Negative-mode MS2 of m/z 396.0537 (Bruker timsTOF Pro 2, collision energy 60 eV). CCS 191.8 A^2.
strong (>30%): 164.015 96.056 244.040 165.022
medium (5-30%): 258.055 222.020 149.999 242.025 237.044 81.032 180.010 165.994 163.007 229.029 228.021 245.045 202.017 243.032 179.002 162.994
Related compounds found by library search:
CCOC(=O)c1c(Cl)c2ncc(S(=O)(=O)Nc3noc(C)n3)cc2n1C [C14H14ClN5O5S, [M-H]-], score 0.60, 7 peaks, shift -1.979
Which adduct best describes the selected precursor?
[M-H]-
Candidate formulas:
C15H16ClN5O4S (-0.4 ppm), C15H13ClFN5O5 (+5.2 ppm), C17H16FNO7S (-5.5 ppm), C19H5F2N9 (-6.6 ppm); 195 CHNOPSFCl formulas within 10 ppm
Best-fit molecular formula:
C15H16ClN5O4S
What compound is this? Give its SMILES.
CCOC(=O)c1c(Cl)c2ncc(S(=O)(=O)Nc3ccnn3C)cc2n1C
